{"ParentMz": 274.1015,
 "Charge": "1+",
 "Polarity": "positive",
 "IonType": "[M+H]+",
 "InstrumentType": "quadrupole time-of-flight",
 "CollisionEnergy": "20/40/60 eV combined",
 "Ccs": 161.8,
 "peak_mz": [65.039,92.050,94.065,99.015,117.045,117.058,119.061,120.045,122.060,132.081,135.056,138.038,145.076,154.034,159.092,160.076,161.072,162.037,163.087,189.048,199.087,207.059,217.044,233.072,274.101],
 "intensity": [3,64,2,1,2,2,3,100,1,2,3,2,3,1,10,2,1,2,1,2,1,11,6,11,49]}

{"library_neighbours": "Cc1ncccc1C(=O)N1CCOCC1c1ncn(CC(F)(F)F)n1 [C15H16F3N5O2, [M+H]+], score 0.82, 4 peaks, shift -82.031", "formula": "C14H15N3OS", "rdbe": "9", "smiles": "Cc1ccc(C(=O)N(c2nc(C)cs2)C2CC2)cn1"}
